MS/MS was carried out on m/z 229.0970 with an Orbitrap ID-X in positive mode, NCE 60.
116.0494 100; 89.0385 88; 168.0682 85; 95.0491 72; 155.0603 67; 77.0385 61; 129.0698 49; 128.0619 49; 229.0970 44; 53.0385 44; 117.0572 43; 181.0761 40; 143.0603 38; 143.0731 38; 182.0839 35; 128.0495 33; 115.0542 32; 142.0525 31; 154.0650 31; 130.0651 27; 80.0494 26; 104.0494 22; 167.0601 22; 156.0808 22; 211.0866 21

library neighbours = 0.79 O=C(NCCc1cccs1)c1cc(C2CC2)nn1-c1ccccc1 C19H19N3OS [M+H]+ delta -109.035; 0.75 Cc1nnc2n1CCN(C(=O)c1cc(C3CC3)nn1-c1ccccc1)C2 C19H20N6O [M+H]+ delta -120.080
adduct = [M+H]+
candidate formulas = C13H12N2O2 (-0.7 ppm), C8H13ClN6 (+3.1 ppm), C6H12N8S (-3.7 ppm), C8H15F3N2S (-4.7 ppm), C7H18Cl2N4 (-4.9 ppm); 7 CHNOPSFCl formulas within 5 ppm
formula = C13H12N2O2
fragments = 168.0682 C11H8N2+; 155.0603 C10H7N2+; 77.0385 C6H5+
diagnostic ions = 77.0385 = phenyl
rdbe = 9
groups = carboxylic acid; benzene ring; pyrazole
smiles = C1CC1c1cc(C(=O)O)n(-c2ccccc2)n1
